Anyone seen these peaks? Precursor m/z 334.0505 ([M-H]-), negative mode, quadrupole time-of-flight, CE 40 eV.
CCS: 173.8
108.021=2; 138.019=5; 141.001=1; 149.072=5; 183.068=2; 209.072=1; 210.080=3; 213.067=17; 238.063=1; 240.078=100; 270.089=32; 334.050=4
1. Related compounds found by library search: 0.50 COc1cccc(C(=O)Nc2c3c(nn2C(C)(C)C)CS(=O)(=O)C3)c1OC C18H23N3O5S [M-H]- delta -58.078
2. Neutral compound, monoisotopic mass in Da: 335.0576
3. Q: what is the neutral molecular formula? C14H13N3O5S
4. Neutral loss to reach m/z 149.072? C6H3NO4S
5. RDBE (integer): 10
6. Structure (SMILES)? O=[N+]([O-])c1ccc(S(=O)(=O)Nc2cnc3c(c2)COCC3)cc1
